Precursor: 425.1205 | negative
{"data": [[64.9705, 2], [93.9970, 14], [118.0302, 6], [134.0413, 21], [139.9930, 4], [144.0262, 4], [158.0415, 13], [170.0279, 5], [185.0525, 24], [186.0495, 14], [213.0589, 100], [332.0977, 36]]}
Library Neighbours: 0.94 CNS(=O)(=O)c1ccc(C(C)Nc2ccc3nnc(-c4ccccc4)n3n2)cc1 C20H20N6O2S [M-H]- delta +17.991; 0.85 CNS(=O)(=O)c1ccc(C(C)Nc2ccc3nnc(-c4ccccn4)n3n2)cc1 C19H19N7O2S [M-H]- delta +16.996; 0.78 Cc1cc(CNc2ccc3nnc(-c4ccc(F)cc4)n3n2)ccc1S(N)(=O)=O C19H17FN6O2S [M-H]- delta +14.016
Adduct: [M-H]-
Neutral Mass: 426.1274
Candidate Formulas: C20H19FN6O2S (+0.8 ppm), C12H20F6N6O2S (+1.2 ppm), C15H26N2O10S (-7.1 ppm), C19H26F4O2S2 (-7.6 ppm); 240 CHNOPSFCl formulas within 10 ppm
Formula: C20H19FN6O2S
Fragments: 332.0977 C18H14N5S-, 213.0589 C11H6FN4-, 170.0279 C7H8NO2S-, 93.9970 CH4NO2S-
Groups: sulfonamide; benzene ring; aryl fluoride
Smiles: CNS(=O)(=O)c1ccc(C(C)Nc2ccc3nnc(-c4ccc(F)cc4)n3n2)cc1
Instrument: Bruker timsTOF Pro 2
Collision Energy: 60 eV
Ccs: 190.6
